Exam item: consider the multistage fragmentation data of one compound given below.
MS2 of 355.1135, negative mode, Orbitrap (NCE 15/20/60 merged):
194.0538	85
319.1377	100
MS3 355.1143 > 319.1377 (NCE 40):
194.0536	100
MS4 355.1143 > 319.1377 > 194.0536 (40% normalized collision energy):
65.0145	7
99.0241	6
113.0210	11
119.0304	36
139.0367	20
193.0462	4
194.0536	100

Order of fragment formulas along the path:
C16H18ClF2N4O- -(ClH)-> C16H17F2N4O- -(C7H11NO)-> C9H6F2N3-
adduct	[M+Cl]-
formula	C16H18F2N4O
smiles	O=C(CCC1CCNC1)Nc1cc(-c2cc(F)cc(F)c2)[nH]n1
